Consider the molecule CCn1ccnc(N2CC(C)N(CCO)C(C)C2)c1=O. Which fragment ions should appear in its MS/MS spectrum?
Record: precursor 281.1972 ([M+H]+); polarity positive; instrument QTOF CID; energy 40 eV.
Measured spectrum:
intense, 30-100% at m/z 180.1140 [C9H14N3O+],152.0829 [C7H10N3O+],139.0749,125.0718 [C6H9N2O+].
moderate, 5-30% at m/z 102.0925 [C5H12NO+],111.0435,192.1149 [C10H14N3O+],153.1036.
Collision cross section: 168.7
